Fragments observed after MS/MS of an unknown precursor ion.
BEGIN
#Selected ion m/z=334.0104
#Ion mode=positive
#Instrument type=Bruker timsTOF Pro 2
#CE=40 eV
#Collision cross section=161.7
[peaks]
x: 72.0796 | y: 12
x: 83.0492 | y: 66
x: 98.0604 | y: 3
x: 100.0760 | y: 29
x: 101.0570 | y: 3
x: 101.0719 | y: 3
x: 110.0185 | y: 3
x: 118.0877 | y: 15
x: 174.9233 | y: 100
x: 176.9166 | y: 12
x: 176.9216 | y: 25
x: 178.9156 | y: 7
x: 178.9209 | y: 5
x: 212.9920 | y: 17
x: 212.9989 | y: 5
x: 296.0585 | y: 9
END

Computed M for [M+H]+: 334.0104 - 1.0073 = 333.0031
Allowing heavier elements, C12H16BrNO3S fits at -0.9 ppm (RDBE 5).
Assigned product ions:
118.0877 C5H12NO2+, loss of C7H5BrOS
100.0760 C5H10NO+, loss of C7H7BrO2S
83.0492 C5H7O+, loss of C7H10BrNO2S
72.0796 C4H10N+, loss of C8H7BrO3S
The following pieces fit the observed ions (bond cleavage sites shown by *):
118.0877 *NC(C)C(C)C(=O)O
83.0492 *C(=O)C(C)C(*)C
72.0796 *NC(C)C(*)C
The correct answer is 3-[3-(4-bromothiophen-2-yl)propanamido]-2-methylbutanoic acid, C12H16BrNO3S, SMILES CC(NC(=O)CCc1cc(Br)cs1)C(C)C(=O)O.
The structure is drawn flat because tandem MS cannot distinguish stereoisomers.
